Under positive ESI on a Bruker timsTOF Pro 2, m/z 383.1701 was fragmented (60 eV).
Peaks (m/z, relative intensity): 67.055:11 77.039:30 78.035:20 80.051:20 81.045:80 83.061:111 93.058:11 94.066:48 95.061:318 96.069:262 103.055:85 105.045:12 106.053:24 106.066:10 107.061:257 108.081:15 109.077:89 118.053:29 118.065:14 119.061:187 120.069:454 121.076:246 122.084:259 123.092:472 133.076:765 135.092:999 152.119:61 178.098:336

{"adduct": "[M+H]+", "formula": "C18H21F3N4O2", "smiles": "Cn1ccnc1C1CCN(C(=O)NCCc2ccccc2OC(F)(F)F)C1", "name": "3-(1-methyl-1H-imidazol-2-yl)-N-{2-[2-(trifluoromethoxy)phenyl]ethyl}pyrrolidine-1-carboxamide"}
